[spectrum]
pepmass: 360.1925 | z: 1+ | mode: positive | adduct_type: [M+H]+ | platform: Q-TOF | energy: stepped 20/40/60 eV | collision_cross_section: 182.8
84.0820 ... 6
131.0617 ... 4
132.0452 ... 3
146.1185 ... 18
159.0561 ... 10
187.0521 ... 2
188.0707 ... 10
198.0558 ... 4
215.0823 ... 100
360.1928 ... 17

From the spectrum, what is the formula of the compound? C19H25N3O4
Identify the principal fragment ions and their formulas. 215.0823 C12H11N2O2+; 159.0561 C9H7N2O+; 146.1185 C7H16NO2+; 131.0617 C8H7N2+; 84.0820 C5H10N+
Any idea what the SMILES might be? OCCOC1CCCN(Cc2c[nH]nc2-c2ccc3c(c2)OCCO3)C1
